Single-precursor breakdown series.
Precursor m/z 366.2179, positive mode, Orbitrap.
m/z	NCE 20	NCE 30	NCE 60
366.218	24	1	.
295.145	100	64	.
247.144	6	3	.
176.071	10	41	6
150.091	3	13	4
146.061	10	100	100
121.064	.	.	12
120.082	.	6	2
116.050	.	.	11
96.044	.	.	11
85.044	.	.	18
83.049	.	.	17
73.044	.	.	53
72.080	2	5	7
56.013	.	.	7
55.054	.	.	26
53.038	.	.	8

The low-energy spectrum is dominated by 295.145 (C15H20FN2O3+), the high-energy spectrum by 146.061 (C6H9FNO2+).
ADDUCT	[M+H]+
FORMULA	C19H28FN3O3
SMILES	N(CC(c1ccccc1OC)N1CCCC1)C(=O)N1CCC(F)(CO)C1
